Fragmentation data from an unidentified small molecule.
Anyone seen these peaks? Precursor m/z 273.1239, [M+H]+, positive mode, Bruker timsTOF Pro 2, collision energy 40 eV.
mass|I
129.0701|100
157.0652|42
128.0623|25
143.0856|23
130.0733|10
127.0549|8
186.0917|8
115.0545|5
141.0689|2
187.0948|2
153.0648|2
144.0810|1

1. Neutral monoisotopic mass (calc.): 272.1161
2. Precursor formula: C15H17N2O3+
3. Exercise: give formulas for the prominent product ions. 157.0652 C11H9O+, 143.0856 C11H11+, 129.0701 C10H9+, 128.0623 C10H8+, 127.0549 C10H7+
4. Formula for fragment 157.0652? C11H9O+
5. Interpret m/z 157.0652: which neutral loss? C4H8N2O2
6. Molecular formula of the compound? C15H16N2O3
7. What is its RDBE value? 9
8. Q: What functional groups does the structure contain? amide; imide; benzene ring
9. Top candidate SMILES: CNC(=O)CN1C(=O)CC2(CCc3ccccc32)C1=O
